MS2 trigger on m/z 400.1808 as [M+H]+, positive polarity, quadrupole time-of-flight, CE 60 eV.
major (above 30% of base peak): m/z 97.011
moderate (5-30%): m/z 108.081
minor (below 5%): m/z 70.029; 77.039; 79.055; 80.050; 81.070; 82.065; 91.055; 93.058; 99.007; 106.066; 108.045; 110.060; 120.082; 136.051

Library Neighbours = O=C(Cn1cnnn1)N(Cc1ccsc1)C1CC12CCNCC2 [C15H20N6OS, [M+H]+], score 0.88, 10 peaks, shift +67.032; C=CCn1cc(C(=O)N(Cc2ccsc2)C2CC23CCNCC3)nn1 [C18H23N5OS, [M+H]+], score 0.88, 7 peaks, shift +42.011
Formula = C20H25N5O2S
Fragments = 136.051 C6H6N3O+, 110.060 C6H8NO+, 108.081 C7H10N+, 97.011 C5H5S+, 91.055 C7H7+, 82.065 C5H8N+, 80.050 C5H6N+
Smiles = C=CCn1cc(C(=O)N2CCC3(CC2)CC3N(Cc2ccsc2)C(C)=O)nn1
